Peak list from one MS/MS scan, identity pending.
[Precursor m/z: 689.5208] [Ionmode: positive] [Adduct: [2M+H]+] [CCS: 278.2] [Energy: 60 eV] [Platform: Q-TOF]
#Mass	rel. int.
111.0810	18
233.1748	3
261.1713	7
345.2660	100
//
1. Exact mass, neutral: 344.2576
2. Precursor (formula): C40H65N8O2+
3. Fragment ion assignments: 345.2660 C20H33N4O+; 261.1713 C14H21N4O+; 111.0810 C7H11O+
4. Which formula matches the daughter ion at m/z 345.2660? C20H33N4O+
5. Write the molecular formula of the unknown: C20H32N4O
6. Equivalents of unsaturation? 7
7. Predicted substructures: amide; secondary amine; piperidine; pyrazole
8. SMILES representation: c1c(C2CCNCC2)n[nH]c1C1CCN(C(=O)C2(CCC)CC2)CC1
